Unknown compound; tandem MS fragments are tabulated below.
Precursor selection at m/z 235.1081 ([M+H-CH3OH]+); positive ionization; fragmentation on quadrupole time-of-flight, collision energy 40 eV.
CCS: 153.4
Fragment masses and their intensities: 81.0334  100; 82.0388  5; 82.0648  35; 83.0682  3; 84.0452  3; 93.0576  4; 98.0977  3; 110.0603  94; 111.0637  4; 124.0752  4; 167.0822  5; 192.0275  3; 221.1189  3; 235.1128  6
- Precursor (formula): C12H15N2O3+
- Interpret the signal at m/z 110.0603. C6H8NO+
- Seeing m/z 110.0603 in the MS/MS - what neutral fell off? C6H7NO2
- What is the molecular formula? C13H18N2O4
- Number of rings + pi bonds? 6
- Structural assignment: COCCN1CC(C(=O)NCc2ccco2)CC1=O
- Which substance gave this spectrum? N-[(furan-2-yl)methyl]-1-(2-methoxyethyl)-5-oxopyrrolidine-3-carboxamide
